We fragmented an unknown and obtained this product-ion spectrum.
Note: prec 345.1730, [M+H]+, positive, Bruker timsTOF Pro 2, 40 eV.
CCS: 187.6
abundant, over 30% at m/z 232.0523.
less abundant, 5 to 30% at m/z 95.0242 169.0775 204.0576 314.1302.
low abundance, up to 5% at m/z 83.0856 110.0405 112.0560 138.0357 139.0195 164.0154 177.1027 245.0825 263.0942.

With [M+H]+ as the ion type, we get M = 345.1730 - 1.0073 = 344.1657.
54 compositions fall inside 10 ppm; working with C18H21FN4O2 (+2.5 ppm; RDBE 10).
Explained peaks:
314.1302 C17H17FN3O2+, loss of methylamine (CH5N)
232.0523 C11H7FN3O2+, loss of C7H15N
204.0576 C10H7FN3O+, loss of C8H15NO
169.0775 C8H10FN2O+, loss of C10H12N2O
95.0242 C4H3N2O+, loss of C14H19FN2O
The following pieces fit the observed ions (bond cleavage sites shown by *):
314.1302 *C(=O)c1cc(NC(=O)c2cnn(C3CCCCC3)c2)ccc1F
232.0523 *C(=O)c1cc(NC(=O)c2cnn(*)c2)ccc1F
204.0576 *c1cc(NC(=O)c2cnn(*)c2)ccc1F
169.0775 *Nc1ccc(F)c(C(=O)NC)c1
The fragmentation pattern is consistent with CNC(=O)c1cc(NC(=O)c2cnn(C3CCCCC3)c2)ccc1F, formula C18H21FN4O2.
